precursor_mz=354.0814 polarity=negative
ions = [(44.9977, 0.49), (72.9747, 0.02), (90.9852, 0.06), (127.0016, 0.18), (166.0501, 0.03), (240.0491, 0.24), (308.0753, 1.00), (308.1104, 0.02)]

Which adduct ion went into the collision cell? [M+HCOO]-
Neutral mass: 309.0835
What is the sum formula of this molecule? C15H16FNO3S
Determine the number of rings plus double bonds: 8
Structure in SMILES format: CC(O)(CNC(=O)CSc1ccc(F)cc1)c1ccco1
MS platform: Orbitrap ID-X
Energy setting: 20% (normalized)
